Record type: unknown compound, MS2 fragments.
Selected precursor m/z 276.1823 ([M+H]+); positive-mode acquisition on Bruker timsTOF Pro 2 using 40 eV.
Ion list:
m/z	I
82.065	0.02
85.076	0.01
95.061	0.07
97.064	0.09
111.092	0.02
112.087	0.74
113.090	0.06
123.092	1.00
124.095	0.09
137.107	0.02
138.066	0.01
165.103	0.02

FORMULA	C14H21N5O
GROUPS	amide, pyrazole
SMILES	Cc1cc(NC(=O)CCc2c(C)nn(C)c2C)n(C)n1
